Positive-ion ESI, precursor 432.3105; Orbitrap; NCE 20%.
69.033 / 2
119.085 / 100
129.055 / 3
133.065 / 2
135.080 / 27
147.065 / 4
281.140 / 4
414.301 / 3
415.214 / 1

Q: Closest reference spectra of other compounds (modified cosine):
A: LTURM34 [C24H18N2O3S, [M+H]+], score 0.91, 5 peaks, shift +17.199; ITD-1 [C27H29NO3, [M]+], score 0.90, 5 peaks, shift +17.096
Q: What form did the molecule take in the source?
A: [M+H-H2O]+
Q: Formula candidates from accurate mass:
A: C26H43NO5 (-0.7 ppm), C21H44ClN5O3 (+1.2 ppm), C20H44N5O4P (+1.6 ppm), C23H44FNO6 (-3.3 ppm), C27H39N5O (-3.7 ppm); 15 CHNOPSFCl formulas within 5 ppm
Q: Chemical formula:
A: C26H43NO5
Q: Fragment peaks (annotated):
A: 135.080 C9H11O+; 129.055 C6H9O3+; 119.085 C9H11+
